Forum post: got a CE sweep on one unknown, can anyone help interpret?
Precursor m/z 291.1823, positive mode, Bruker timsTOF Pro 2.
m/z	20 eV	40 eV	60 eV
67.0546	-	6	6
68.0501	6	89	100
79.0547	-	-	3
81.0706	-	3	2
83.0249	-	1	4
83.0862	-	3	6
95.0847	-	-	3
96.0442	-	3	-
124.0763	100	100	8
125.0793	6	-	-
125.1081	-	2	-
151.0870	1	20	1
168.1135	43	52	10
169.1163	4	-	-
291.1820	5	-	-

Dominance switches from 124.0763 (C7H10NO+) to 68.0501 (C4H6N+) across the collision energy range.
{"adduct": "[M+H]+", "fragments": "168.1135 C8H14N3O+, 151.0870 C8H11N2O+, 124.0763 C7H10NO+, 68.0501 C4H6N+", "formula": "C15H22N4O2", "smiles": "CCc1onc(C)c1CNc1nnc(CC2CCCC2)o1", "name": "5-(cyclopentylmethyl)-N-[(5-ethyl-3-methyl-1,2-oxazol-4-yl)methyl]-1,3,4-oxadiazol-2-amine"}
